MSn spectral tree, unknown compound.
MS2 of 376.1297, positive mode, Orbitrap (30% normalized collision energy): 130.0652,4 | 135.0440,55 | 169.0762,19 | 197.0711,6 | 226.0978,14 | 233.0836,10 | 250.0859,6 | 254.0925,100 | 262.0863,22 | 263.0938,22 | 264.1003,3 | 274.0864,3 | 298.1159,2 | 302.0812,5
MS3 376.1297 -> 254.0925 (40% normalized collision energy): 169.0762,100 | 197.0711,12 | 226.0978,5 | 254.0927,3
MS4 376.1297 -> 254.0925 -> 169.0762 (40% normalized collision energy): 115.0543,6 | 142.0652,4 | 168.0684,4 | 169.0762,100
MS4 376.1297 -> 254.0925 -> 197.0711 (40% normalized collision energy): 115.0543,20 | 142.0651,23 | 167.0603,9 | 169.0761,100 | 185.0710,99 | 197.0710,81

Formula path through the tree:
C21H18N3O4+ -(C7H6O2)-> C14H12N3O2+ -(C3H3NO2)-> C11H9N2+
C21H18N3O4+ -(C7H6O2)-> C14H12N3O2+ -(C2H3NO)-> C12H9N2O+
{"adduct": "[M+H]+", "formula": "C21H17N3O4", "class": "Organoheterocyclic compounds > Indoles and derivatives > Pyridoindoles", "smiles": "O=C1NCC(=O)N2C1Cc1c([nH]c3ccccc13)C2c1ccc2c(c1)OCO2", "name": "Nortadalafil"}
